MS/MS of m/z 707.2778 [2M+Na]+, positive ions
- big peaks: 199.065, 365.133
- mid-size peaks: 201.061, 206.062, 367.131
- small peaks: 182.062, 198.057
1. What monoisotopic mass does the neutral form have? 342.1436
2. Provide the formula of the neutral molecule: C16H26N2O2S2
3. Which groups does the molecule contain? amide; thiazole
4. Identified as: 2-[(2-cyclopentyl-1,3-thiazol-4-yl)methanesulfinyl]-N-(2-methylbutan-2-yl)acetamide
5. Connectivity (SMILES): CCC(C)(C)NC(=O)CS(=O)Cc1csc(C2CCCC2)n1
6. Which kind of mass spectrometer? Bruker timsTOF Pro 2
7. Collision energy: 60 eV
8. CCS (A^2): 278.4
